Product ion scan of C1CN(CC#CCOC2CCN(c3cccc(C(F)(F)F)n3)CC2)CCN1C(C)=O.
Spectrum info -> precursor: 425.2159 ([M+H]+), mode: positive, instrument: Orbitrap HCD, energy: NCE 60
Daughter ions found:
intense [over 30%] at m/z 175.0477 [C7H6F3N2+].
moderate [5 to 30%] at m/z 229.0950 [C11H12F3N2+]	201.0635 [C9H8F3N2+].
faint [up to 5%] at m/z 173.0520.
